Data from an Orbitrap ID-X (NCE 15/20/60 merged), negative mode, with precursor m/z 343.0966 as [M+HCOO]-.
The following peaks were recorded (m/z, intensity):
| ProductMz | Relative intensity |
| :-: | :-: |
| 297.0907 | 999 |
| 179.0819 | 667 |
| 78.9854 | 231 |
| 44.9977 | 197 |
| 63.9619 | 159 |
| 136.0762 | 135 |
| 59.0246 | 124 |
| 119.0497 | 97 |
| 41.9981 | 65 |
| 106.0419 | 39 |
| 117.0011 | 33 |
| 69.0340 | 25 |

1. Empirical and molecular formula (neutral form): C13H18N2O4S
2. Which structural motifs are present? phenol, urea, benzene ring
3. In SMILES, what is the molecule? O=C(NCCc1ccc(O)cc1)NC1CCS(=O)(=O)C1
